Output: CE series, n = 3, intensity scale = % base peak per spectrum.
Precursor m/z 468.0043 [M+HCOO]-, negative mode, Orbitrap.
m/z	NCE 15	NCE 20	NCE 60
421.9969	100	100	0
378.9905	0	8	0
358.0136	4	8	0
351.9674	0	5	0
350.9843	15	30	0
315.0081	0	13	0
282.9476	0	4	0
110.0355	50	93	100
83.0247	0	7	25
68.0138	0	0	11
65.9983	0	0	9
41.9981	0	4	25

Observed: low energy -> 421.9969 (C17H11Cl3N5O2-) base peak; high energy -> 110.0355 (C4H4N3O-) base peak.
1. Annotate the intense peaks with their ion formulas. 421.9969 C17H11Cl3N5O2-, 350.9843 C17H5Cl2N4O-, 110.0355 C4H4N3O-, 41.9981 CNO-
2. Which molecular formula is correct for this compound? C17H12Cl3N5O2
3. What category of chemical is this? Benzenoids > Benzene and substituted derivatives > Benzophenones
4. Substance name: Carboxyamidotriazole
5. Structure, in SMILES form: NC(=O)c1nnn(Cc2cc(Cl)c(C(=O)c3ccc(Cl)cc3)c(Cl)c2)c1N
